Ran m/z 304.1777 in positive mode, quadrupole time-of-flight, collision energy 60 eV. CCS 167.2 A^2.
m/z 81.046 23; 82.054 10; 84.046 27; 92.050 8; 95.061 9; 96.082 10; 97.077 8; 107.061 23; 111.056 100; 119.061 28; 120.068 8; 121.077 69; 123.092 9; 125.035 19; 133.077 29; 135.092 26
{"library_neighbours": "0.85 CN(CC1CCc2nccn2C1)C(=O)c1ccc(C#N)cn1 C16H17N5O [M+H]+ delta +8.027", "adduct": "[M+H]+", "candidate_formulas": "C15H21N5O2 (+3.0 ppm), C10H22ClN9 (+5.8 ppm), C12H25N5O2S (-8.2 ppm), C12H22F5N3 (-9.8 ppm); 15 CHNOPSFCl formulas within 10 ppm", "formula": "C15H21N5O2", "fragments": "135.092 C8H11N2+; 133.077 C8H9N2+; 121.077 C7H9N2+; 119.061 C7H7N2+; 111.056 C5H7N2O+; 107.061 C6H7N2+; 84.046 C4H6NO+; 81.046 C4H5N2+", "smiles": "Cc1cc(NC(=O)CN(C)CC2CCc3nccn3C2)no1"}
